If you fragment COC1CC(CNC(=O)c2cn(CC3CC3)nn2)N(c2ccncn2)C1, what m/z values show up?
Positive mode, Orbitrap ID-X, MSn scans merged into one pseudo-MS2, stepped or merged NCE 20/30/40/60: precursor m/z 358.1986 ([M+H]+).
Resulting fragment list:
- LARGE [>30%]: 120.0555 [C6H6N3+] 160.0868 [C9H10N3+] 192.1130 [C10H14N3O+]
- MEDIUM [5-30%]: 42.0338 [C2H4N+] 65.0385 [C5H5+] 67.0416 [C4H5N+] 79.0290 [C4H3N2+] 80.0494 [C5H6N+] 82.0650 [C5H8N+] 132.0555 [C7H6N3+] 219.1241 [C11H15N4O+] 358.1982 [C17H24N7O2+]
